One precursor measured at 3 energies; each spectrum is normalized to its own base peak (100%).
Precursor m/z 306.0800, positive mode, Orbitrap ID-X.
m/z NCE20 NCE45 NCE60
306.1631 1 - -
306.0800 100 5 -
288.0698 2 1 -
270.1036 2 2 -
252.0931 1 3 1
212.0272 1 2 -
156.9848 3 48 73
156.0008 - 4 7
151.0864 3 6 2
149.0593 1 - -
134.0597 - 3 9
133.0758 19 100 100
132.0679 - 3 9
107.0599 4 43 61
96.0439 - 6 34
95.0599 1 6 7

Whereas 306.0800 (C15H14ClFN3O+) is the most intense fragment under gentle conditions, 133.0758 (C8H9N2+) prevails under harsh ones.
Ion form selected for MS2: [M+H]+
Major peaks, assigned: 156.9848 C7H3ClFO+, 133.0758 C8H9N2+, 107.0599 C6H7N2+
Which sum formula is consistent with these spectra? C15H13ClFN3O
Compound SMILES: O=C(NC1CN(c2ccccn2)C1)c1ccc(F)cc1Cl
